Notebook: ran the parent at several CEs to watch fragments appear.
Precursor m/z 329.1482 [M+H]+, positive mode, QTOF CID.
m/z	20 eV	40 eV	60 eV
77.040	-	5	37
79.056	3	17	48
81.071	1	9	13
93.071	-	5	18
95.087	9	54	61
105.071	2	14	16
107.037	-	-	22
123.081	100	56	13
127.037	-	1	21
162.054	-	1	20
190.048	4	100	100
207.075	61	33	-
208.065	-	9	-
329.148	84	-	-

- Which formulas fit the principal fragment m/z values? 207.075 C8H10F3N2O+, 190.048 C8H7F3NO+, 162.054 C7H7F3N+, 95.087 C7H11+, 81.071 C6H9+
- Molecular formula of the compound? C16H19F3N2O2
- Give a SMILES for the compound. O=C(NCc1cccc(OCC(F)(F)F)n1)C1CC12CCCC2
